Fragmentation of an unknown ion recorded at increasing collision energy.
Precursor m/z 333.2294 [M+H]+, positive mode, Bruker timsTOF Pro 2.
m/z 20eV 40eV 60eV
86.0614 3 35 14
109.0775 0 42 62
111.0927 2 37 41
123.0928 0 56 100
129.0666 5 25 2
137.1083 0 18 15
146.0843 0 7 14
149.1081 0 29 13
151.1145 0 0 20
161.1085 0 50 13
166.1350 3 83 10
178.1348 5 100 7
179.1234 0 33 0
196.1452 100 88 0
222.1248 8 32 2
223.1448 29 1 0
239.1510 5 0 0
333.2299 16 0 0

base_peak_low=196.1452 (C10H18N3O+); base_peak_high=123.0928 (C7H11N2+)
{"fragments": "223.1448 C12H19N2O2+, 222.1248 C11H16N3O2+, 196.1452 C10H18N3O+, 178.1348 C10H16N3+, 166.1350 C9H16N3+, 161.1085 C10H13N2+, 149.1081 C9H13N2+, 146.0843 C9H10N2+", "formula": "C18H28N4O2", "smiles": "Cc1nn(C)c(C)c1C1OCCC1NC(=O)NCC1(C2CC2)CC1"}
